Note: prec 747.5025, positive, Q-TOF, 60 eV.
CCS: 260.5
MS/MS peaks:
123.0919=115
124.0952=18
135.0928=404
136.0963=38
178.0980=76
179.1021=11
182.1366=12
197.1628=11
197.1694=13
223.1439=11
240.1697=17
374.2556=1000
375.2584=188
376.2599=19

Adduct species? [2M+H]+. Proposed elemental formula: C20H31N5O2. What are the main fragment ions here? 374.2556 C20H32N5O2+; 135.0928 C8H11N2+; 123.0919 C7H11N2+. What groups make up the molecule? amide, urea, piperazine, imidazole. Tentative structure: CC(=O)N1CCN(C(=O)NCc2cnc3n2CCCC3)CC12CCCCC2.
